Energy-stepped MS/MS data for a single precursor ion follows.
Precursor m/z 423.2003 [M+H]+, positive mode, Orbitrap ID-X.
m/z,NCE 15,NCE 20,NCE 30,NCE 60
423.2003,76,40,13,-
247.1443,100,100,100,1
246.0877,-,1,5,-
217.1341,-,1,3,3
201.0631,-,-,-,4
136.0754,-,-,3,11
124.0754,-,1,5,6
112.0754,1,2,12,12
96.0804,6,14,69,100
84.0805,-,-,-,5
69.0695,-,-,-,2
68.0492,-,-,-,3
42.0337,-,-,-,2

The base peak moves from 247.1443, C14H19N2O2+, at the lowest energy to 96.0804, C6H10N+, at the highest.
Assign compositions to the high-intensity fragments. 247.1443 C14H19N2O2+; 136.0754 C8H10NO+; 112.0754 C6H10NO+; 96.0804 C6H10N+. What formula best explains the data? C21H25F3N4O2. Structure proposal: COc1ccccc1NC(=O)CN1CCCC(N(C)c2ncccc2C(F)(F)F)C1.
